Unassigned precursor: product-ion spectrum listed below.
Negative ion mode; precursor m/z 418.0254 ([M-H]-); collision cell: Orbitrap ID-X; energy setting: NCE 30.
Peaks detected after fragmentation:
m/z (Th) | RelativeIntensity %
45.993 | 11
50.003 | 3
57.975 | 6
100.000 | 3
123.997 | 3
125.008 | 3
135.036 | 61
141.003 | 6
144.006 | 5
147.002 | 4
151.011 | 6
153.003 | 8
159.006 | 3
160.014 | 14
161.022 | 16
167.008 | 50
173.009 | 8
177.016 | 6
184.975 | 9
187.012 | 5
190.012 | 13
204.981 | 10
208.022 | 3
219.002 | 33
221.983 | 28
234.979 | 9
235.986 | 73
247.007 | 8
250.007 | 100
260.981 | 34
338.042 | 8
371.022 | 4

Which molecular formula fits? C14H9F4N5O4S. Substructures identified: aniline nitrogen; nitro; benzene ring; trifluoromethyl; aryl fluoride. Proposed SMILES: O=[N+]([O-])c1cc(C(F)(F)F)cc([N+](=O)[O-])c1NNC(=S)Nc1ccc(F)cc1.
